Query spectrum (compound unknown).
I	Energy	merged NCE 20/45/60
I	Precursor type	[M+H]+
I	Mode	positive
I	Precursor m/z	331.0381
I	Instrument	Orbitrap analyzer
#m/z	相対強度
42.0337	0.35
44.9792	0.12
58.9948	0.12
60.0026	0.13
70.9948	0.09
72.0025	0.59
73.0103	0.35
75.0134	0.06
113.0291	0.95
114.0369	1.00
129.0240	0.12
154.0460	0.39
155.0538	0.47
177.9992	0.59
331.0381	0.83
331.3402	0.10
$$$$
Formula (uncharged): C13H12F2N2O2S2
Annotated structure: Cc1nc(C)c(S(=O)(=O)N2CCc3c(F)cc(F)cc32)s1
